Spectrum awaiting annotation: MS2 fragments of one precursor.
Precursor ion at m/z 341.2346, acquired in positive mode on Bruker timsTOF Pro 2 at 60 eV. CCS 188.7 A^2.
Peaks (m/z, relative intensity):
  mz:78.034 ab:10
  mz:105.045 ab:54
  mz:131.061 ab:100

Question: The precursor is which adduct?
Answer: [M+H]+
Question: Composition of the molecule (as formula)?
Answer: C20H28N4O
Question: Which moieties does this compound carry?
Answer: amide; tertiary amine; pyridine; piperidine; imidazole
Question: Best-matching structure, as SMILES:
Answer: O=C(CC1CCCC1)NC1CCN(Cc2cn3ccccc3n2)CC1
